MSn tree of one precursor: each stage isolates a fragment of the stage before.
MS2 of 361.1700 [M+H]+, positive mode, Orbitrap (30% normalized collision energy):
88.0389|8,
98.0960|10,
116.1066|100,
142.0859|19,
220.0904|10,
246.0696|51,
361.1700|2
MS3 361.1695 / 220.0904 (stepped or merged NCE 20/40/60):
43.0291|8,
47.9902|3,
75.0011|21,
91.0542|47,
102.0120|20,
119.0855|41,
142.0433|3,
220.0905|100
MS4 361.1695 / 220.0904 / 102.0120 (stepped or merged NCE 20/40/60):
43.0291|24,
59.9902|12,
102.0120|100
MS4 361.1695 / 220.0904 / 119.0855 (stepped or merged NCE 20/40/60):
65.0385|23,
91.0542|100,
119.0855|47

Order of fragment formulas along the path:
C18H25N4O2S+, minus C7H11NO2 gives C11H14N3S+, minus C9H10 gives C2H4N3S+
C18H25N4O2S+, minus C7H11NO2 gives C11H14N3S+, minus C2H3N3S gives C9H11+
{"formula": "C18H24N4O2S", "smiles": "c1(C(C)(C)c2nnc(NC(=O)N3CCCC(CO)C3)s2)ccccc1"}
